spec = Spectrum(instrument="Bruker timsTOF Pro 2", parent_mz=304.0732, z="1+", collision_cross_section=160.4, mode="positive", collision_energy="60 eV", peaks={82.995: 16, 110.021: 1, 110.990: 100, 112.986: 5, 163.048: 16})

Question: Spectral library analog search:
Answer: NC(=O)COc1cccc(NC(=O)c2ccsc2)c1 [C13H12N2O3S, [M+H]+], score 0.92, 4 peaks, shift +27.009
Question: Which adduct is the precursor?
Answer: [M+H]+
Question: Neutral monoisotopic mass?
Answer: 303.0653
Question: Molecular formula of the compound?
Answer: C12H12F3N3OS
Question: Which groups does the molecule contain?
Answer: amide, thiophene, imidazole, trifluoromethyl
Question: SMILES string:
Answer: c1cnc(CN(C)C(=O)c2cccs2)n1CC(F)(F)F
